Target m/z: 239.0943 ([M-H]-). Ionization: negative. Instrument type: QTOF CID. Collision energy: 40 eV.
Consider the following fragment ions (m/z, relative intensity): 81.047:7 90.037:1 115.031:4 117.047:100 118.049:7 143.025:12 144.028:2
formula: C13H12N4O
smiles: N#Cc1ccc(NC(=O)Cn2cc(C)cn2)cc1
